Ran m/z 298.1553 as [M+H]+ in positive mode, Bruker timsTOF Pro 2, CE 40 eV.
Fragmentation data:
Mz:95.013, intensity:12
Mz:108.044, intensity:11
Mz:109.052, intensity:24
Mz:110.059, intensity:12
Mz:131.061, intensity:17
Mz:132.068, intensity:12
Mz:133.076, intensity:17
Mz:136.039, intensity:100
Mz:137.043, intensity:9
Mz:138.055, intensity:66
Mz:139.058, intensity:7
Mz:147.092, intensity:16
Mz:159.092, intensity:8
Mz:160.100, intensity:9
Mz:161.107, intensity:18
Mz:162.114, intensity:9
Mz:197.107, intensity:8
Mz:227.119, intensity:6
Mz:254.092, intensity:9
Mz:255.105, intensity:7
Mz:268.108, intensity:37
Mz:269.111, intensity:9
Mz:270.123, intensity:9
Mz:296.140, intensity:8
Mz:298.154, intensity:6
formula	C17H19N3O2
smiles	CCN1CCN(C(=O)c2ccc(=O)n(C)c2)c2ccccc21
